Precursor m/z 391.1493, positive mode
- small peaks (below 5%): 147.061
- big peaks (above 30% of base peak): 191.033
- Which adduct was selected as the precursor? [M+H]+
- Formula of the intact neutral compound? C20H23FN2O3S
- Structure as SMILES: CC(C)(C(=O)O)C(=O)N1CCN(Cc2ccc(-c3cccc(F)c3)s2)CC1
- Instrument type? Bruker timsTOF Pro 2
- Which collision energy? 40 eV
- Collision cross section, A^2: 194.3
